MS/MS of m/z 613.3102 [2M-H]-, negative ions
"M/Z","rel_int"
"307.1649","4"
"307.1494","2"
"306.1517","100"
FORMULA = C17H22FNO3
RDBE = 7
INSTRUMENT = Bruker timsTOF Pro 2
COLLISION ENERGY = 20 eV
CCS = 241.3
